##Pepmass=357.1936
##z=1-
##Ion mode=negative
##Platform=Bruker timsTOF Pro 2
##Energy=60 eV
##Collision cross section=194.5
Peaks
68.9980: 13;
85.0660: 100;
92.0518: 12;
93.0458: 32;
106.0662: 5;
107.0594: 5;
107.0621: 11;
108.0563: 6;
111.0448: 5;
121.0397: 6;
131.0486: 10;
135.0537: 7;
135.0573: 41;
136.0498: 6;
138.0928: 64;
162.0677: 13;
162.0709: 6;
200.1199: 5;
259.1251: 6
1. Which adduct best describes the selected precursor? [M-H]-
2. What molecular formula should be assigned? C19H26N4O3
3. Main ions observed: 162.0677 C8H8N3O-; 138.0928 C8H12NO-; 135.0573 C7H7N2O-; 121.0397 C6H5N2O-; 93.0458 C5H5N2-; 92.0518 C6H6N-; 85.0660 C5H9O-; 68.9980 C3HO2-
4. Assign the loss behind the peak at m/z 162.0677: C11H17NO2
5. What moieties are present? amide, alcohol, pyrrolidine
6. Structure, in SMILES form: Cc1cnc(C(=O)N2CCC(NC(=O)CC3(O)CCC3)C23CCC3)cn1
